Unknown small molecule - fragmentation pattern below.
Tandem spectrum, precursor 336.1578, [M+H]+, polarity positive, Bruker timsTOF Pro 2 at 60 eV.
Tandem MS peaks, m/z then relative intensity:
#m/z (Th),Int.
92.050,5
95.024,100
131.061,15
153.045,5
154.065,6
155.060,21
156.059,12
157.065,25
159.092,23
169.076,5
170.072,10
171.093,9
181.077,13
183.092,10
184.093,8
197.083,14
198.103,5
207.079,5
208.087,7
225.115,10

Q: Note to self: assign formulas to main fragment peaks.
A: 197.083 C11H9N4+; 155.060 C10H7N2+; 95.024 C4H3N2O+
Q: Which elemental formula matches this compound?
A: C17H17N7O
Q: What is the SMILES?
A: N#Cc1c(CCCNC(=O)c2cc[nH]n2)nn(-c2ccccc2)c1N
